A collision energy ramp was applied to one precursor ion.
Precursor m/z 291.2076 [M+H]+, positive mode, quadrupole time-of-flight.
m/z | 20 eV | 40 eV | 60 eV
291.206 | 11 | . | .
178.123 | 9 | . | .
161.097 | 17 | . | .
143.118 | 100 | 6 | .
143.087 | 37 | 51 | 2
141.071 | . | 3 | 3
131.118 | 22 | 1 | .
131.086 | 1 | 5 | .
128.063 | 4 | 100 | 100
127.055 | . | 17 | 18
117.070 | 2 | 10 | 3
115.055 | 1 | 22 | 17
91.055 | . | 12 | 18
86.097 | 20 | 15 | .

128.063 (C10H8+) becomes the base peak at high energy, while 143.118 (C7H15N2O+) holds that role at low energy.
1. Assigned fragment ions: 161.097 C11H13O+, 143.118 C7H15N2O+, 143.087 C11H11+, 131.118 C6H15N2O+, 128.063 C10H8+, 127.055 C10H7+, 115.055 C9H7+, 91.055 C7H7+
2. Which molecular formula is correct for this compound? C17H26N2O2
3. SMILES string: CCC(CC)NC(=O)NCC1CCOC1c1ccccc1
4. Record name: 3-(pentan-3-yl)-1-{[(2S,3R)-2-phenyloxolan-3-yl]methyl}urea
